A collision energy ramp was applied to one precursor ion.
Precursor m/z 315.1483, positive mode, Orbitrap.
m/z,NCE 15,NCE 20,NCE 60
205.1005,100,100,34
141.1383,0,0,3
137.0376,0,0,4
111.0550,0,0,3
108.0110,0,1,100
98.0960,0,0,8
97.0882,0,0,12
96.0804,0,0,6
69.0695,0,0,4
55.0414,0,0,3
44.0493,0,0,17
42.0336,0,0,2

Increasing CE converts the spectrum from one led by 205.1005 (C8H17N2O2S+) to one led by 108.0110 (C2H6NO2S+).
Question: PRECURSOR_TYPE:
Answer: [M+H]+
Question: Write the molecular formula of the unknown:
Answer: C13H22N4O3S
Question: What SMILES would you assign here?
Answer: Cc1ccc(OCC2CCN(S(=O)(=O)N(C)C)CC2)nn1
